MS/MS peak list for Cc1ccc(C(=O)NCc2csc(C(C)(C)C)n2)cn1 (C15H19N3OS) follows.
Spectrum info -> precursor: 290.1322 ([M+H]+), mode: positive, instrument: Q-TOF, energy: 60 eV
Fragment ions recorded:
{65.0397, 75} | {70.9960, 240} | {92.0500, 999} | {98.0065, 246} | {112.0227, 31}
{120.0447, 144}
